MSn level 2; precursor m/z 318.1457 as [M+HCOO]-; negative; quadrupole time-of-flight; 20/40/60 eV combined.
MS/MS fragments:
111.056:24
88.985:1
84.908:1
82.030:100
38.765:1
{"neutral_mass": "273.1477", "candidate_formulas": "C15H19N3O2 (-0.8 ppm), C10H22F3N3S (-4.2 ppm), C7H20FN5O5 (+9.7 ppm); 15 CHNOPSFCl formulas within 10 ppm", "formula": "C15H19N3O2", "groups": "urea; benzene ring", "smiles": "Cc1cc(CNC(=O)NCCc2ccccc2C)no1"}
